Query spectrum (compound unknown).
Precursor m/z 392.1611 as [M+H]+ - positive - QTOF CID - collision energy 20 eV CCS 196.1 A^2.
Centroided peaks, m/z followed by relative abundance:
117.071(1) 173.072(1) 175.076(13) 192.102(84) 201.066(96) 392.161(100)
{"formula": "C22H21N3O4", "smiles": "c1cccc2c(=O)[nH]c(CCC(=O)N3CCCC3c3ccc4c(c3)OCO4)nc12"}
